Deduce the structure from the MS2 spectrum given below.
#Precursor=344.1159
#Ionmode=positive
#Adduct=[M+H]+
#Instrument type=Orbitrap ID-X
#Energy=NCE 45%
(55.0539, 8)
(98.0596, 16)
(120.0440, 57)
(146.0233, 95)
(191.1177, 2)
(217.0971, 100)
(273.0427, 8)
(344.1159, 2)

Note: [M+H]+ assumed; M = 344.1159 - 1.0073 = 343.1086 Da.
Mass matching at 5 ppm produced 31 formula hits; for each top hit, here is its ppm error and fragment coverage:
C17H18N3O3P +0.1 ppm, 100%
C18H18ClN3O2 -0.4 ppm, 100%
C16H14FN5O3 +1.6 ppm, 100%
Fragment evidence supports C18H18ClN3O2 and C17H18N3O3P equally; accepted formula C18H18ClN3O2 at -0.4 ppm with RDBE 11.
Breaking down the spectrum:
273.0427 C14H10ClN2O2+, loss of pyrrolidine (C4H9N)
217.0971 C12H13N2O2+, loss of C6H6ClN
146.0233 C8H4NO2+, loss of C10H15ClN2
120.0440 C7H6NO+, loss of C11H13ClN2O
98.0596 C5H8NO+, loss of C13H11ClN2O
55.0539 C4H7+, loss of C14H12ClN3O2
Candidate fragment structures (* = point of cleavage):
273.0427 *C(=O)c1ccc(NC(=O)Nc2cccc(Cl)c2)cc1
217.0971 *C(=O)Nc1ccc(C(=O)N2CCCC2)cc1
146.0233 *C(=O)Nc1ccc(C(*)=O)cc1
98.0596 *C(=O)N1CCCC1
Answer: C18H18ClN3O2, c1(NC(=O)Nc2cccc(Cl)c2)ccc(C(=O)N2CCCC2)cc1
